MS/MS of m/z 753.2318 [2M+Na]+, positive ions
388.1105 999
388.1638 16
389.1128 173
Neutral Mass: 365.1209
Formula: C17H20FN3O3S
Instrument: Bruker timsTOF Pro 2
Collision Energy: stepped 20/40/60 eV
Ccs: 260.4
